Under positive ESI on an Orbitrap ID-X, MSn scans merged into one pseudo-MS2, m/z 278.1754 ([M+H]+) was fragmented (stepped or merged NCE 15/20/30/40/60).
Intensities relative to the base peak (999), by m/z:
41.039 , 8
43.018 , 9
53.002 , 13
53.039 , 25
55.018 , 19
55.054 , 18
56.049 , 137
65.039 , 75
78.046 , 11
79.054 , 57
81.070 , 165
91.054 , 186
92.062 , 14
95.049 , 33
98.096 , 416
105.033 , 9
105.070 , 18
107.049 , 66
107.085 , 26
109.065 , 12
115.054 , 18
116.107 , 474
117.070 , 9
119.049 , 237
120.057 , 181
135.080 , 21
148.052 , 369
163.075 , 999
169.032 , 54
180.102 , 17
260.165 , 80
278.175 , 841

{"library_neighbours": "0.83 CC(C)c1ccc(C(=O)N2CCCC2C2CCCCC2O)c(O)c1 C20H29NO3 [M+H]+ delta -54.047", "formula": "C16H23NO3", "precursor_ion": "C16H24NO3+", "smiles": "CC(C)c1ccc(C(=O)NC2CCCCC2O)c(O)c1"}
